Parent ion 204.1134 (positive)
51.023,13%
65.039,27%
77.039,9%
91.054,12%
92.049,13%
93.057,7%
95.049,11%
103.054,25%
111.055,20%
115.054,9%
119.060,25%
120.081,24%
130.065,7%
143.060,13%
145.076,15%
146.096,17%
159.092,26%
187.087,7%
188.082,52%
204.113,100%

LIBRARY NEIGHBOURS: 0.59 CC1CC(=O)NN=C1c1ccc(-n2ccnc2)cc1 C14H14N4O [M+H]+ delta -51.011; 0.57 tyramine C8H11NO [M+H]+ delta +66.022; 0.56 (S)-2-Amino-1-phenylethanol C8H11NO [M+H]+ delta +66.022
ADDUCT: [M+H]+
NEUTRAL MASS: 203.1059
FORMULA: C11H13N3O
DIAGNOSTIC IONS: 77.039 = phenyl
CLASS: Benzene and substituted derivatives / Aniline and substituted anilines
GROUPS: lactam, aniline nitrogen, benzene ring
SMILES: O=C1CC(C)C(c2ccc(N)cc2)=NN1
INSTRUMENT: Orbitrap ID-X, MSn scans merged into one pseudo-MS2
COLLISION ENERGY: stepped or merged NCE 20/40/45/60
